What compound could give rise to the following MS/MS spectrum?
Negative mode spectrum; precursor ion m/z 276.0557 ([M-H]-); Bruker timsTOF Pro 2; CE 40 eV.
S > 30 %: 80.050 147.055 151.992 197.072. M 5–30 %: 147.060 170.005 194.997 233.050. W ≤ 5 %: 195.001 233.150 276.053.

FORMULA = C13H12ClN3O2
RDBE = 9
GROUPS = amide, benzene ring, aryl chloride
SMILES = Cn1cccc1C(=O)Nc1ccc(Cl)c(C(N)=O)c1
